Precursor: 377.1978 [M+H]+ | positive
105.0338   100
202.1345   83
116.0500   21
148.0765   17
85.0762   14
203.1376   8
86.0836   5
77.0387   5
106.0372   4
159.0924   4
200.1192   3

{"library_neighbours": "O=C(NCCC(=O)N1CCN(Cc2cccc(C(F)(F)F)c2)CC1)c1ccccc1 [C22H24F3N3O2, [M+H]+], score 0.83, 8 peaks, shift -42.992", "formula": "C22H24N4O2", "diagnostic_ions": "105.0338 = benzoyl; 77.0387 = phenyl", "groups": "amide; tertiary amine; nitrile; benzene ring; piperazine", "smiles": "CC(NC(=O)c1ccccc1)C(=O)N1CCN(Cc2ccc(C#N)cc2)CC1", "instrument": "Bruker timsTOF Pro 2", "collision_energy": "40 eV", "ccs": "191.7"}
